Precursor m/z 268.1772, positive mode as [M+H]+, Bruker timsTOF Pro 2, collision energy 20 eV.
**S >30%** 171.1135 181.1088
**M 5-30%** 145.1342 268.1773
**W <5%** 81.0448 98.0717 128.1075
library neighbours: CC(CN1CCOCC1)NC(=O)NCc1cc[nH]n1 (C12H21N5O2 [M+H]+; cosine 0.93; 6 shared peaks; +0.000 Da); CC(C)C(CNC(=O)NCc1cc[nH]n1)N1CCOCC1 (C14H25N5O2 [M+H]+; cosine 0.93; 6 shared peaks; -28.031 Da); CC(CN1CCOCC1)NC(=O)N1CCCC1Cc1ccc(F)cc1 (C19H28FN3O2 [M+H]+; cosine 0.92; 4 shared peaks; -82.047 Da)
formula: C12H21N5O2
precursor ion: C12H22N5O2+
fragments: 181.1088 C8H13N4O+, 171.1135 C8H15N2O2+, 145.1342 C7H17N2O+
name: 1-[2-(morpholin-4-yl)propyl]-3-[(1H-pyrazol-3-yl)methyl]urea
smiles: C(=O)(NCc1cc[nH]n1)NCC(C)N1CCOCC1
